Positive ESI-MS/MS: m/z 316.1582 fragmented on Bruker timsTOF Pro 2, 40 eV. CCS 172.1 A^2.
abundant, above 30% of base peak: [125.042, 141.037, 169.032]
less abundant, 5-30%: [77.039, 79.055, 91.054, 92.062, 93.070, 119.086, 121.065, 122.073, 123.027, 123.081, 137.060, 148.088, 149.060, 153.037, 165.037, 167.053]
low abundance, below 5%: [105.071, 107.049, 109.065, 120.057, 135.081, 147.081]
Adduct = [M+H]+
Formula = C15H25NO4S
Smiles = CCCOc1cc(C)c(C)cc1S(=O)(=O)NC(CC)CO
